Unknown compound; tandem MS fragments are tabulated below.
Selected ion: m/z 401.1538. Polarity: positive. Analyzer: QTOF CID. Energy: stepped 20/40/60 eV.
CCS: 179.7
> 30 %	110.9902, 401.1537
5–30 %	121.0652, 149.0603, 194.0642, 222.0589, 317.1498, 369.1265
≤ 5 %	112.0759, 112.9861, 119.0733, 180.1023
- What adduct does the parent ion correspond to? [M+H]+
- Calculated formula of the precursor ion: C21H25N2O4S+
- m/z 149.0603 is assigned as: C9H9O2+
- In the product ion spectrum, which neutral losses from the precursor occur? CH4O (methanol) to 369.1265
- Assigned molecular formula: C21H24N2O4S
- Unsaturation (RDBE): 11
- functional_groups: ester, amide, methoxy, benzene ring, piperidine, thiophene
- 2D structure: s1cccc1C(=O)N1CCC(C(=O)N(C)Cc2ccc(C(=O)OC)cc2)CC1
